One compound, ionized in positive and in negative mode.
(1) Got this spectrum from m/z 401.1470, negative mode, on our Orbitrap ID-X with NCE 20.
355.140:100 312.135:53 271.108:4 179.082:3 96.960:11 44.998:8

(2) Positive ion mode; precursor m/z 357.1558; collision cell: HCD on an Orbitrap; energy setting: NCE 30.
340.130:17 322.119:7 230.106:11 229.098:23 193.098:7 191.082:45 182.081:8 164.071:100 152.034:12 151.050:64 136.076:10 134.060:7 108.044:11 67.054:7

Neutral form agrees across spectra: 356.1488 from 401.1470 as [M+HCOO]-, 356.1485 from 357.1558 as [M+H]+.
{"formula": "C18H20N4O4", "fragments": "from the [M+H]+ precursor, 340.130 C18H18N3O4+, 229.098 C13H13N2O2+, 191.082 C10H11N2O2+, 164.071 C9H10NO2+, 151.050 C7H7N2O2+", "smiles": "CC(C)c1cc(C(=O)N2CC3CC2C3c2ocnc2C(N)=O)cc(=O)[nH]1"}
